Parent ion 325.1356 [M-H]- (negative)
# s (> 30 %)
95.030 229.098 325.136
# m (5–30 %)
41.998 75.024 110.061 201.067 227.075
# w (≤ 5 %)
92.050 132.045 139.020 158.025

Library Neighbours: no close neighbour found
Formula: C19H19FN2O2
Rdbe: 11
Smiles: O=C(Nc1ccc(CC(=O)N2CCCC2)cc1)c1cccc(F)c1
Instrument: Orbitrap ID-X
Collision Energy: 45% (normalized)
